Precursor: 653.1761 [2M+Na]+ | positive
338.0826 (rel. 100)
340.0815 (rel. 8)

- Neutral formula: C17H17NO3S
- Instrument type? Bruker timsTOF Pro 2
- Collision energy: 20/40/60 eV combined
- Collision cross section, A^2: 244.1
